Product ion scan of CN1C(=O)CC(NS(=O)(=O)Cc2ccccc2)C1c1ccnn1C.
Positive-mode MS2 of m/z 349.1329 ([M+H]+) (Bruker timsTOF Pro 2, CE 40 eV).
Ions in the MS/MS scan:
(83.061, 3.4) "C4H7N2+", (91.055, 100.0) "C7H7+", (95.061, 2.7) "C5H7N2+",
(96.069, 2.2) "C5H8N2+", (111.056, 5.0) "C5H7N2O+", (120.068, 2.0) "C7H8N2+",
(124.087, 5.1) "C6H10N3+", (125.095, 3.9), (163.075, 4.2),
(194.117, 3.8)
CCS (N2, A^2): 179.0
